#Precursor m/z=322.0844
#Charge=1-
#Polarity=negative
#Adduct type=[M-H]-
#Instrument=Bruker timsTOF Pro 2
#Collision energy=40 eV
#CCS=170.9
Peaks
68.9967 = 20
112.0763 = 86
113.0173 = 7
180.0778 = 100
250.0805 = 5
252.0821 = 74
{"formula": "C12H16F3N3O2S", "name": "N-(5-methyl-1,3-thiazol-2-yl)-4-(2,2,2-trifluoro-1-hydroxyethyl)piperidine-1-carboxamide", "smiles": "Cc1cnc(NC(=O)N2CCC(C(O)C(F)(F)F)CC2)s1"}
